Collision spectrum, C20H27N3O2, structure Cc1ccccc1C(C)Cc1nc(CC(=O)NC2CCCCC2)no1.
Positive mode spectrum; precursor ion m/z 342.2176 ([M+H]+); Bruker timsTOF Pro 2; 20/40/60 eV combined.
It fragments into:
Tall [> 30 %]: 119.0862 [C9H11+], 260.1405 [C14H18N3O2+], 342.2184 [C20H28N3O2+] | Medium [5–30 %]: 91.0550 [C7H7+], 117.0705 [C9H9+], 243.1141 [C14H15N2O2+] | Short [≤ 5 %]: 83.0864 [C6H11+], 100.0513 [C3H6N3O+], 103.0549 [C8H7+], 105.0705 [C8H9+], 217.1344 [C13H17N2O+], 242.1295 [C14H16N3O+]
Ion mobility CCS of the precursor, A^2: 186.2
